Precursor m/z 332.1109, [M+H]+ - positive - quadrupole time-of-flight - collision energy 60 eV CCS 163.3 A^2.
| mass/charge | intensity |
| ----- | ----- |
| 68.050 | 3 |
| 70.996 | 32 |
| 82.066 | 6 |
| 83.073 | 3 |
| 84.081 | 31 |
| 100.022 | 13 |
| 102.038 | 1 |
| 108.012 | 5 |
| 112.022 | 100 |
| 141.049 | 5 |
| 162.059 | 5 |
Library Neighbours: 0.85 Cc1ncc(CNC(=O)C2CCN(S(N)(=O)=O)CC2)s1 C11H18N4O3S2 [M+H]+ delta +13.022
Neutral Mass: 331.1024
Formula: C13H21N3O3S2
Precursor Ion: C13H22N3O3S2+
Diagnostic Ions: 84.081 = tetrahydropyridinium (piperidine type)
Name: 1-methanesulfonyl-N-methyl-N-[(2-methyl-1,3-thiazol-5-yl)methyl]piperidine-4-carboxamide
Smiles: Cc1ncc(CN(C)C(=O)C2CCN(S(C)(=O)=O)CC2)s1
